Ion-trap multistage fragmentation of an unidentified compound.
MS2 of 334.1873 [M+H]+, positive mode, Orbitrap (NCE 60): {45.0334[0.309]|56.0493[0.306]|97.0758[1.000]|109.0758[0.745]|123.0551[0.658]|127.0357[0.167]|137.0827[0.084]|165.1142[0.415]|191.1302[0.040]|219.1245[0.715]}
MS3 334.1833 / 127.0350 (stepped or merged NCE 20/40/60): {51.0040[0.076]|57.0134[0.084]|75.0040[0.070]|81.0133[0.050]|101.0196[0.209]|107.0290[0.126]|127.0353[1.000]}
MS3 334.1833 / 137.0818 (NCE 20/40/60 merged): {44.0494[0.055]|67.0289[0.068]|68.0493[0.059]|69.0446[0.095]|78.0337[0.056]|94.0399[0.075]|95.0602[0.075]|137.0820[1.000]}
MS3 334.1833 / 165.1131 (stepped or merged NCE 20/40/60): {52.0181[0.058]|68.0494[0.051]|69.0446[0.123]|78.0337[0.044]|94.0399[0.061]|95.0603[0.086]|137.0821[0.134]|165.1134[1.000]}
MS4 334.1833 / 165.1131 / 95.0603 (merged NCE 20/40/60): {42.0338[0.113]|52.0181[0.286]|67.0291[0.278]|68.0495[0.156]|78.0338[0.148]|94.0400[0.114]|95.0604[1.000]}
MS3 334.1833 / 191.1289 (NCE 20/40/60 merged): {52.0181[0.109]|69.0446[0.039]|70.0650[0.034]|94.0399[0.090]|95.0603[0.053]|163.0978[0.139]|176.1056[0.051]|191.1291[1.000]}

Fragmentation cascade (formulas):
C16H24N5O3+, minus C6H9NO3 gives C10H15N4+
- So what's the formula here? C16H23N5O3
- Structure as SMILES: N(CCOC)C(=O)Cn1c(-n2nc(C)cc2C)nc(CC)cc1=O
